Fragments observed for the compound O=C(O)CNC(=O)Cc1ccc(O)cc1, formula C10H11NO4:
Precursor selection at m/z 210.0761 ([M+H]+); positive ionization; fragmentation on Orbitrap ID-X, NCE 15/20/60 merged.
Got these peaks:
strong (>30%): 76.039 [C2H6NO2+] 107.049 [C7H7O+]
medium (5-30%): 95.049 [C6H7O+]
weak (<5%): 79.054 [C6H7+] 136.075 [C8H10NO+] 210.076 [C10H12NO4+]
